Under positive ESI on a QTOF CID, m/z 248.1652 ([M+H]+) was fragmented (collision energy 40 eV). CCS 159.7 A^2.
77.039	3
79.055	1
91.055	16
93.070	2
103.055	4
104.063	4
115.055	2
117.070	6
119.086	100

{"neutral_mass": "247.1572", "candidate_formulas": "C15H21NO2 (+2.8 ppm), C10H22ClN5 (+6.3 ppm), C8H18FN7O (+9.1 ppm); 5 CHNOPSFCl formulas within 10 ppm", "formula": "C15H21NO2", "smiles": "Cc1ccc(CN2CCC(C(=O)O)CC2)cc1C"}
